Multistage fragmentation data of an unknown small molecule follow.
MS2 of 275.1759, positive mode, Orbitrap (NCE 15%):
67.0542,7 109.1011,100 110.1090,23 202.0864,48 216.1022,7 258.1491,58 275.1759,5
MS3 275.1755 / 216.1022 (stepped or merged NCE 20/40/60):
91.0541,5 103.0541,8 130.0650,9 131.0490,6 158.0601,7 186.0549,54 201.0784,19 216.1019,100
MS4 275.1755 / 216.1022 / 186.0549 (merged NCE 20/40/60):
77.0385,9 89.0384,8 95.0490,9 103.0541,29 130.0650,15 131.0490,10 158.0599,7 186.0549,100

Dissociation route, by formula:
C16H23N2O2+, minus C3H9N gives C13H14NO2+, minus C2H6 gives C11H8NO2+
adduct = [M+H]+
formula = C16H22N2O2
smiles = COc1cc(OC2C(C)(C)C(N)C2(C)C)ccc1C#N
